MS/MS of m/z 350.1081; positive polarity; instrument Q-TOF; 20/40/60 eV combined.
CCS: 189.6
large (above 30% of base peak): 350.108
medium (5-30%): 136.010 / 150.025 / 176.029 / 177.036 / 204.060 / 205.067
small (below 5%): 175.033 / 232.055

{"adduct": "[M+H]+", "formula": "C18H15N5OS", "smiles": "c1cc(NC(=O)C2CCCN2c2ncnc3sccc23)ccc1C#N"}
